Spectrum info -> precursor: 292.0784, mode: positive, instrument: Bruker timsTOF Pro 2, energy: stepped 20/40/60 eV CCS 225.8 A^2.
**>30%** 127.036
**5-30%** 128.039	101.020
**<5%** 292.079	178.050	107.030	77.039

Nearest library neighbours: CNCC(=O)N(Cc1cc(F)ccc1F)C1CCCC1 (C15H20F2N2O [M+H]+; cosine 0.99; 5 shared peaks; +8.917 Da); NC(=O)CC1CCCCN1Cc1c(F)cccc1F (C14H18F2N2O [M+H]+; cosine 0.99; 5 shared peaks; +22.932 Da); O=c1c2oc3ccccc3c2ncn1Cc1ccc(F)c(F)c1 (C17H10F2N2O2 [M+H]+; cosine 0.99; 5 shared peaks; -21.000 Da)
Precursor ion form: [M+H]+
What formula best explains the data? C15H11F2NO3
What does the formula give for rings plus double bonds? 10
SMILES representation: O=C1COc2cccc(OCc3ccc(F)c(F)c3)c2N1
